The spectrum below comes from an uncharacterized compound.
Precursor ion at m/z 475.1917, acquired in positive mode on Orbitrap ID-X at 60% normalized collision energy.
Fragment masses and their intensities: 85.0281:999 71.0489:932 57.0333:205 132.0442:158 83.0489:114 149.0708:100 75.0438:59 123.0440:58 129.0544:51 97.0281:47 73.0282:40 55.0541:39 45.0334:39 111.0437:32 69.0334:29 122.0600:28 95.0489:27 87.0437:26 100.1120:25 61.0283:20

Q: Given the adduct [M+NH4]+, what is the neutral mass? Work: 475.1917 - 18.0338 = 457.1579 Da.
The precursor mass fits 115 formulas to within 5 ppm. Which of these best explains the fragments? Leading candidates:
C20H26F2N3O5P +0.1 ppm, 100%
C20H27NO11 -1.2 ppm, 100%
C19H22F3N5O5 +1.2 ppm, 100%
Coverage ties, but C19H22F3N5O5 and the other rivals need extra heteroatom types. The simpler C20H27NO11 is right (-1.2 ppm; RDBE 8).
Can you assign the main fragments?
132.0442 C8H6NO+, loss of C12H25NO10
129.0544 C6H9O3+, loss of C14H22N2O8
123.0440 C7H7O2+, loss of C13H24N2O9
97.0281 C5H5O2+, loss of C15H26N2O9
85.0281 C4H5O2+, loss of C16H26N2O9
83.0489 C5H7O+, loss of C15H24N2O10
75.0438 C3H7O2+, loss of C17H24N2O9
71.0489 C4H7O+, loss of C16H24N2O10
57.0333 C3H5O+, loss of C17H26N2O10
Fragmentation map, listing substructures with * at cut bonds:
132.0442 *C(C#N)c1ccc(O)cc1
123.0440 *OC(*)c1ccc(O)cc1
85.0281 *C(C)C(O)C(*)O
57.0333 *C(C)C(*)O
The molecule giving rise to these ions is CC1OC(OC2C(OC(C#N)c3ccc(O)cc3)OC(CO)C(O)C2O)C(O)C(O)C1O (C20H27NO11).
